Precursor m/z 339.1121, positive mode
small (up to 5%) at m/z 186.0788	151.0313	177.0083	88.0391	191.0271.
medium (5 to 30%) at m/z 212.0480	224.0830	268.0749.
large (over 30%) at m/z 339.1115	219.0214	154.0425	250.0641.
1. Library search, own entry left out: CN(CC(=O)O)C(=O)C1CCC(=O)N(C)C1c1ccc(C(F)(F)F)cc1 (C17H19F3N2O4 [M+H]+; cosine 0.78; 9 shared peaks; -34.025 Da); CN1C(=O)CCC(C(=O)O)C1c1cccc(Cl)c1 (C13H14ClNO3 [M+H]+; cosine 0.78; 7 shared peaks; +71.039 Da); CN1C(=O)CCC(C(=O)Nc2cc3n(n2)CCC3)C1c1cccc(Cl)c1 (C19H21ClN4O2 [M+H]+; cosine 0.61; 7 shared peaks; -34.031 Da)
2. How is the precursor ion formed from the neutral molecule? [M+H]+
3. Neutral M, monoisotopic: 338.1033
4. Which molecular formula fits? C16H19ClN2O4
5. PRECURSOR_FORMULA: C16H20ClN2O4+
6. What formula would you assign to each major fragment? 250.0641 C13H13ClNO2+; 224.0830 C12H15ClNO+; 219.0214 C12H8ClO2+; 212.0480 C10H11ClNO2+; 154.0425 C8H9ClN+
7. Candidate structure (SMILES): CN(CC(=O)O)C(=O)C1CCC(=O)N(C)C1c1cccc(Cl)c1
8. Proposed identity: 2-{1-[2-(3-chlorophenyl)-1-methyl-6-oxopiperidin-3-yl]-N-methylformamido}acetic acid
9. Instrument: Bruker timsTOF Pro 2
10. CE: 20 eV
11. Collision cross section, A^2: 177.3
